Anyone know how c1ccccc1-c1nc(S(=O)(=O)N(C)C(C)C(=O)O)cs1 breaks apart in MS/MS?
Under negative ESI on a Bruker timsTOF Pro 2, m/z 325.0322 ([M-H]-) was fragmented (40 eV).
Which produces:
- 64.970:30 HO2S-
- 91.981:57 CH2NO2S-
- 160.023:1000 C9H6NS-
- 174.026:148
- 189.048:33
- 253.013:213 C10H9N2O2S2-
CCS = 174.1
